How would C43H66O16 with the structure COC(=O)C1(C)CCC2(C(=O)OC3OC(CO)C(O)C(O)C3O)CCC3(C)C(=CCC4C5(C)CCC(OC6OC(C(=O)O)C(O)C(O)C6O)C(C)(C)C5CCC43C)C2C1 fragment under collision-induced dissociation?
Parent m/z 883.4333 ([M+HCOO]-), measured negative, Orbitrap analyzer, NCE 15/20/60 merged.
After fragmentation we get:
tall (>30%): 75.0084 85.0292 113.0242
medium (5-30%): 71.0135 286.1924 305.2146 345.2059
